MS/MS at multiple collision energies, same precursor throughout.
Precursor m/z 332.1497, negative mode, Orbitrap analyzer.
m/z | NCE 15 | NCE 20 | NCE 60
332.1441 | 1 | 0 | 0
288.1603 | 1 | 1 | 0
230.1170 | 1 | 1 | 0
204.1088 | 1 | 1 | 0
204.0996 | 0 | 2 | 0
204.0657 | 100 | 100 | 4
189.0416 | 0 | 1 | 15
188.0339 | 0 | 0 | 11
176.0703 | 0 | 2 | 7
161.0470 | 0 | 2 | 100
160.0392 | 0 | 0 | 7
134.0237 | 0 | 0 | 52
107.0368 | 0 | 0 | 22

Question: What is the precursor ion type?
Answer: [M-H]-
Question: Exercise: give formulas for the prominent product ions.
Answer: 204.0657 C11H10NO3-; 189.0416 C10H7NO3-; 188.0339 C10H6NO3-; 134.0237 C7H4NO2-; 107.0368 C6H5NO-
Question: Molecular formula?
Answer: C18H23NO5
Question: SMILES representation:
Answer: CC1(C)CC2(CCO1)OC(=O)CC2C(=O)Nc1ccc(OC)cc1
